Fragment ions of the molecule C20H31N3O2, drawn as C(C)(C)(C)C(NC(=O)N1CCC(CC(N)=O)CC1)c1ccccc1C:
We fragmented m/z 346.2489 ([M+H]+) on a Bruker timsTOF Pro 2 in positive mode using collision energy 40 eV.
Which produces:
105.0704 <100> C8H9+ / 126.0919 <88> C7H12NO+ / 119.0860 <43> / 82.0652 <39> C5H8N+
143.1183 <32> C7H15N2O+ / 169.0977 <18> C8H13N2O2+ / 152.0712 <14> C8H10NO2+ / 83.0492 <6> C5H7O+
